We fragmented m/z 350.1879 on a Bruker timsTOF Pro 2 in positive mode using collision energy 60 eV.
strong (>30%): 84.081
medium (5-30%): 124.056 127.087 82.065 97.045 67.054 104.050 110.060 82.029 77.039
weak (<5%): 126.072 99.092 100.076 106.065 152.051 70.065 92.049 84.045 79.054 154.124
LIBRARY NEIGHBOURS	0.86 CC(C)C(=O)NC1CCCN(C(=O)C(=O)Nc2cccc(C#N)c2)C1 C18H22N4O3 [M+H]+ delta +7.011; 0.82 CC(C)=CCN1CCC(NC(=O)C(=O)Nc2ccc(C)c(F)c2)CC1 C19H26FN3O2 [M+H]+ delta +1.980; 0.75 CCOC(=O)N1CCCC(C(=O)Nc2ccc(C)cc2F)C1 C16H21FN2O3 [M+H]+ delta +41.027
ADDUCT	[M+H]+
FORMULA	C18H24FN3O3
GROUPS	amide, benzene ring, piperidine, aryl fluoride
NAME	N-(1-{[(2-fluoro-5-methylphenyl)carbamoyl]carbonyl}piperidin-3-yl)-2-methylpropanamide
SMILES	Cc1ccc(F)c(NC(=O)C(=O)N2CCCC(NC(=O)C(C)C)C2)c1
